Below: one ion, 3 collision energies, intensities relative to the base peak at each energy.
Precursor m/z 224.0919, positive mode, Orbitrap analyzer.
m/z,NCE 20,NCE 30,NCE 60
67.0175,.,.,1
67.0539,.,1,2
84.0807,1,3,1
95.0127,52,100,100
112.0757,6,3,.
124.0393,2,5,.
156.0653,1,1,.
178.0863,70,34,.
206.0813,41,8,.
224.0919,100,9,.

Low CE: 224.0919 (C11H14NO4+) most intense. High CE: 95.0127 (C5H3O2+) most intense.
Adduct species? [M+H]+
Key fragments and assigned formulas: 206.0813 C11H12NO3+, 178.0863 C10H12NO2+, 95.0127 C5H3O2+
Predicted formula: C11H13NO4
SMILES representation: O=C(O)C1CCN(C(=O)c2ccco2)CC1
